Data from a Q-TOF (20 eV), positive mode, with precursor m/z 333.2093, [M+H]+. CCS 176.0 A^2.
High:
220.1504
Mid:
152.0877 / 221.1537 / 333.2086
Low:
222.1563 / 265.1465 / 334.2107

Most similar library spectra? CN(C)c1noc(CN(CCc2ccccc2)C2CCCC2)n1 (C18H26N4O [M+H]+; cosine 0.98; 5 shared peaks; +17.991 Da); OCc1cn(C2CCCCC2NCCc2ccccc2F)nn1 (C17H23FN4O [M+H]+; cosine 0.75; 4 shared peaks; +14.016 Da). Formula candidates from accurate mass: C18H25FN4O (+2.4 ppm), C18H33FS2 (+3.8 ppm), C18H28N4S (-4.3 ppm), C19H34Cl2 (-5.2 ppm), C21H24N4 (+5.8 ppm); 22 CHNOPSFCl formulas within 10 ppm. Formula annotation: C18H25FN4O. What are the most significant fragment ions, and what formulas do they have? 220.1504 C14H19FN+; 152.0877 C9H11FN+. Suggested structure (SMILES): CN(C)c1noc(CN(CCc2cccc(F)c2)C2CCCC2)n1.
